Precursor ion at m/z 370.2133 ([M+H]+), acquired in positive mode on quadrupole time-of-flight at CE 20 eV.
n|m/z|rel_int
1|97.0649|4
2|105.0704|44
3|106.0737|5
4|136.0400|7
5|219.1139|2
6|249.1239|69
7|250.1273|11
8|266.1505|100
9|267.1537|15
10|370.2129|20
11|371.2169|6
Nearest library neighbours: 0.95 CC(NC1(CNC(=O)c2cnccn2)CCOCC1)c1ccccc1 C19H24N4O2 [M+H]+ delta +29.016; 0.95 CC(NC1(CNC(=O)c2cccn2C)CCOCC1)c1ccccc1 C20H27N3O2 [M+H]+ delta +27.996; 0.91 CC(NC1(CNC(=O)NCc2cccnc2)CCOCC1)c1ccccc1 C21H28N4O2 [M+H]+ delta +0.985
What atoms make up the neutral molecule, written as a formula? C21H27N3O3
Structural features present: amide, secondary amine, benzene ring, pyridine
Enter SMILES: Cc1cc(=O)[nH]cc1C(=O)NCC1(NC(C)c2ccccc2)CCOCC1
